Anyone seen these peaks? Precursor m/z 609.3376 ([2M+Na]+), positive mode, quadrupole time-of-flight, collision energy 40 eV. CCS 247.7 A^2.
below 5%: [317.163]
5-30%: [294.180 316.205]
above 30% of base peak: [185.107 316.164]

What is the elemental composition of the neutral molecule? C15H23N3O3
Exercise: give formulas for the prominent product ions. 185.107 C12H13N2+
What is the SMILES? CCCOc1cncc(NC(=O)C(N)C2CCOCC2)c1
